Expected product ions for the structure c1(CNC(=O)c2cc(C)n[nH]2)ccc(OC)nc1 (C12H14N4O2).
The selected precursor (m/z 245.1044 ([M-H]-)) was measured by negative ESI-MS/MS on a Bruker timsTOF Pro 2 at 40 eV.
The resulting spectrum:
65.015: 0.12; 81.046: 1.00; 94.031: 0.04; 108.044: 0.04; 108.055: 0.04;
119.025: 0.17; 134.035: 0.06; 148.029: 0.05
